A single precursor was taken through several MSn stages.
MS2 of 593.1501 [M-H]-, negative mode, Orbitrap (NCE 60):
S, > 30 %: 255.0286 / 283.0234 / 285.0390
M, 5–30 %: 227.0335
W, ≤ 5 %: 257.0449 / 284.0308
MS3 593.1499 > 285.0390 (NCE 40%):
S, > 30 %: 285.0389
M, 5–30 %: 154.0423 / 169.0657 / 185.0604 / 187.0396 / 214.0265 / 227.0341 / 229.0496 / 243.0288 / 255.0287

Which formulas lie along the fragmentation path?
C27H29O15- -(C12H20O9)-> C15H9O6-
{"formula": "C27H30O15", "class": "Phenylpropanoids and polyketides > Flavonoids > Flavonoid glycosides", "smiles": "CC1OC(Oc2cc(O)c3c(=O)c(OC4OC(CO)C(O)C(O)C4O)c(-c4ccc(O)cc4)oc3c2)C(O)C(O)C1O", "reported_from": "Vicia faba, Arabidopsis thaliana, Sinocrassula indica, among others"}
